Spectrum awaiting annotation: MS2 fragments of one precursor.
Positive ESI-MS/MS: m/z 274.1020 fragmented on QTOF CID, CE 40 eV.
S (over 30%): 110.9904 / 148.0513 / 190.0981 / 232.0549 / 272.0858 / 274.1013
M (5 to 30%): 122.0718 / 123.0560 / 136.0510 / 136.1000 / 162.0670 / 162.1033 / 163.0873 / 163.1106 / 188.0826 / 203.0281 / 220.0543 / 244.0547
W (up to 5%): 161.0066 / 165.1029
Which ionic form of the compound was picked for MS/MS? [M+H]+
Precursor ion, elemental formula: C14H16N3OS+
Propose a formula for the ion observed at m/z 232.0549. C11H10N3OS+
Neutral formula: C14H15N3OS
Please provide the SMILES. O=C(Nc1ccc(N2CCCC2)nc1)c1cccs1
